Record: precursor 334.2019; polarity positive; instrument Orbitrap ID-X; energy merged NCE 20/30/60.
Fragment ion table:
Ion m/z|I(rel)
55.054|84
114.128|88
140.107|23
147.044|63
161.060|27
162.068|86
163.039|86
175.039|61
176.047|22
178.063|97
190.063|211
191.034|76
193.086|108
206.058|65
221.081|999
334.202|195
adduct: [M+H]+
neutral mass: 333.1940
precursor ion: C19H28NO4+
diagnostic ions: 163.039 = caffeoyl acylium; 147.044 = coumaroyl acylium
formula: C19H27NO4
class: Phenylpropanoids and polyketides > Cinnamic acids and derivatives
smiles: COc1cc(C=CC(=O)N2CCCCCCC2)cc(OC)c1OC
name: Cinoctramide
